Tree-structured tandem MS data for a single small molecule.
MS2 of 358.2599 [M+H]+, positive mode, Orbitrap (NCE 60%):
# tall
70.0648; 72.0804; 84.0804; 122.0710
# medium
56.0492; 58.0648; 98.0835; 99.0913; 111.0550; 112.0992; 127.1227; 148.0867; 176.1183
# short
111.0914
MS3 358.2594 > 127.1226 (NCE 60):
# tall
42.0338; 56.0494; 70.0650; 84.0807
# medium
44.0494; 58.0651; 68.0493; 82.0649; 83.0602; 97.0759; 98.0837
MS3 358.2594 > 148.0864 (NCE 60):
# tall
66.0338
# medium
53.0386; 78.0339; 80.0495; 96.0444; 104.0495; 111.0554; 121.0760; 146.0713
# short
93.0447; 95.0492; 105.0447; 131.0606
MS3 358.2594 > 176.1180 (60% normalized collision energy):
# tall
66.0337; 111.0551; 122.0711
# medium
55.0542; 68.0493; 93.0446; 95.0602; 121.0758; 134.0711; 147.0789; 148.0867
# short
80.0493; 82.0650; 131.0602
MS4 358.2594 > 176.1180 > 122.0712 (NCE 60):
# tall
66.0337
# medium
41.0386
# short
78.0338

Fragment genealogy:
C20H32N5O+ -(C13H17N3O)-> C7H15N2+
C20H32N5O+ -(C12H22N2O)-> C8H10N3+
C20H32N5O+ -(C10H18N2O)-> C10H14N3+ -(C4H6)-> C6H8N3+
Formula	C20H31N5O
Smiles	c1(C)cncc(N2CCC(OCC#CCN3CCN(CC)CC3)CC2)n1
